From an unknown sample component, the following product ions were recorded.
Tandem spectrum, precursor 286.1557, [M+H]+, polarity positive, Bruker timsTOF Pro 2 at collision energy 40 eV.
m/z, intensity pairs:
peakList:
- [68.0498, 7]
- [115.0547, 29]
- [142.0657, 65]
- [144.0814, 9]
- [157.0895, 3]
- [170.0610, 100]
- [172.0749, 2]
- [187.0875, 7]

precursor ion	C16H20N3O2+
fragments	187.0875 C11H11N2O+, 170.0610 C11H8NO+, 144.0814 C10H10N+, 142.0657 C10H8N+, 68.0498 C4H6N+
formula	C16H19N3O2
smiles	COC1CNCC1NC(=O)c1ccc2nc(C)ccc2c1
